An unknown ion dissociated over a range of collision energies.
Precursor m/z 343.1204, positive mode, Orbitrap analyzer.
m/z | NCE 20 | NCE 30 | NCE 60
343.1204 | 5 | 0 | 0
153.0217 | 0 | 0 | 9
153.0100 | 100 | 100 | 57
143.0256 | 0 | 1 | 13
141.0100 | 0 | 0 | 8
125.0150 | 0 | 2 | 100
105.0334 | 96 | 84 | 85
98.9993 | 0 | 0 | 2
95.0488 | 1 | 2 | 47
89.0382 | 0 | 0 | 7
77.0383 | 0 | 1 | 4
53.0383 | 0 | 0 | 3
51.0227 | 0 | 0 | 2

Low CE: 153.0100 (C8H6ClO+) most intense. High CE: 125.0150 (C7H6Cl+) most intense.
State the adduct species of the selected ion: [M+H]+
Which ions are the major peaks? 153.0100 C8H6ClO+; 125.0150 C7H6Cl+; 105.0334 C7H5O+
Elemental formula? C19H19ClN2O2
Propose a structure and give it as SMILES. Cc1ccc(Cl)cc1C(=O)N1CCN(C(=O)c2ccccc2)CC1
